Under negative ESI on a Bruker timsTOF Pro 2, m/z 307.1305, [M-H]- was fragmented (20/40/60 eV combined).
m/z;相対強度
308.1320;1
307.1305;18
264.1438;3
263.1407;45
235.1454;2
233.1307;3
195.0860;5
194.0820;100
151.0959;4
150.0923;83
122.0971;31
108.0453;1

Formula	C15H20N2O5
Smiles	CC(C)Cc1cc(C(=O)N2CCOCC2C(=O)O)cc(O)n1
